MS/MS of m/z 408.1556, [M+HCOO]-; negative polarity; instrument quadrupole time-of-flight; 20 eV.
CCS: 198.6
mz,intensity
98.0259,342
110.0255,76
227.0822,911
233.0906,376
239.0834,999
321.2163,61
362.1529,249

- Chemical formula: C21H21N3O3
- What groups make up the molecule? amide, lactam, methoxy, benzene ring, indole
- What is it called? N-[(1H-indol-2-yl)methyl]-1-(2-methoxyphenyl)-5-oxopyrrolidine-3-carboxamide
- Give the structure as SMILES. COc1ccccc1N1CC(C(=O)NCc2cc3ccccc3[nH]2)CC1=O
